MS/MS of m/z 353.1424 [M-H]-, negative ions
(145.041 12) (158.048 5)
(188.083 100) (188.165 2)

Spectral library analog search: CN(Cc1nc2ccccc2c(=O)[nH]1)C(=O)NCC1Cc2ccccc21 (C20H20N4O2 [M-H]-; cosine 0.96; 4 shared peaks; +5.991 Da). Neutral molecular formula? C19H19FN4O2. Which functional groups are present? urea; benzene ring; pyrimidine; aryl fluoride. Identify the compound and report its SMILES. CN(Cc1nc2ccccc2c(=O)[nH]1)C(=O)NCCc1ccccc1F. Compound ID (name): 1-[2-(2-fluorophenyl)ethyl]-3-methyl-3-[(4-oxo-3,4-dihydroquinazolin-2-yl)methyl]urea. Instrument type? Bruker timsTOF Pro 2. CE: 20/40/60 eV combined. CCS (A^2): 181.6.
